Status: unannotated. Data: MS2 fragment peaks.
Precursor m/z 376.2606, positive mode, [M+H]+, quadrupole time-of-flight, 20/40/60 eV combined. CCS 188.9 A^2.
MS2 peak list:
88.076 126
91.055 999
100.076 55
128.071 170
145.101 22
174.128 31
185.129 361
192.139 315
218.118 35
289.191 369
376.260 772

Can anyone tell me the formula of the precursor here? C21H34N3O3+. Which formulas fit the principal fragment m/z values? 289.191 C17H25N2O2+, 185.129 C9H17N2O2+, 91.055 C7H7+. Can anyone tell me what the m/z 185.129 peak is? C9H17N2O2+. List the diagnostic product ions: 100.076 = methylene-morpholinium; 91.055 = benzyl/tropylium. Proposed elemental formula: C21H33N3O3. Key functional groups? tertiary amine; urea; benzene ring; morpholine; pyrrolidine. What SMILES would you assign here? CC(C)(CNC(=O)N1CCC(COCc2ccccc2)C1)N1CCOCC1.
